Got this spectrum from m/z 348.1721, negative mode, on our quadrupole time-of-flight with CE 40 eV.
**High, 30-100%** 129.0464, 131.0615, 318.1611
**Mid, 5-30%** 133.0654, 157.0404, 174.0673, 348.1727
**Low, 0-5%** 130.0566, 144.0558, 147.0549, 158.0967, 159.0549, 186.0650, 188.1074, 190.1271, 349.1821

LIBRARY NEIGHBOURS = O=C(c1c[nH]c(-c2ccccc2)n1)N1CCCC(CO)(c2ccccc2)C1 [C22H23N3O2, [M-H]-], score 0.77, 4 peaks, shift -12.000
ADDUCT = [M-H]-
FORMULA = C21H23N3O2
FRAGMENTS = 318.1611 C20H20N3O-; 188.1074 C12H14NO-; 174.0673 C9H8N3O-; 159.0549 C9H7N2O-; 157.0404 C9H5N2O-; 133.0654 C9H9O-; 131.0615 C8H7N2-; 129.0464 C8H5N2-
SMILES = c1[nH]c2ncccc2c1CC(=O)N1CCC(c2ccccc2)C(CO)C1
